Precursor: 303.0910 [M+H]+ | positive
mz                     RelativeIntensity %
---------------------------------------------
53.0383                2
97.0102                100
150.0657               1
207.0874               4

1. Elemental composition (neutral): C14H14N4O2S
2. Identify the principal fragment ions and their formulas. 207.0874 C9H11N4O2+, 97.0102 C5H5S+
3. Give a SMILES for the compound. Cn1c(=O)c2c(NCc3cccs3)ccnc2n(C)c1=O
4. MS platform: Orbitrap ID-X
5. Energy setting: NCE 60
